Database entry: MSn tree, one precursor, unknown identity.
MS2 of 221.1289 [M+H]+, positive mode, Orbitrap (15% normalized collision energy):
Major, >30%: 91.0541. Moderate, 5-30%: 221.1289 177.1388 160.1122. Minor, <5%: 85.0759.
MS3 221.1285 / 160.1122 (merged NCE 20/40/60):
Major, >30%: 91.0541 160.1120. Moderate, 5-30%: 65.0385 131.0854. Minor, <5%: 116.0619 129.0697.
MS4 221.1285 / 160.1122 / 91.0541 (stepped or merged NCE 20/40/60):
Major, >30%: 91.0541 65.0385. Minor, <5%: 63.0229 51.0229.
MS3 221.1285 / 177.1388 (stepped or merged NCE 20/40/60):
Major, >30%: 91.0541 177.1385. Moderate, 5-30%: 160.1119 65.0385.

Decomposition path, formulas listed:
C12H17N2O2+, minus CH3NO2 gives C11H14N+, minus C4H7N gives C7H7+
C12H17N2O2+, minus CO2 gives C11H17N2+
Q: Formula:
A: C12H16N2O2
Q: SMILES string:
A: NC1CCN(C(=O)OCc2ccccc2)C1
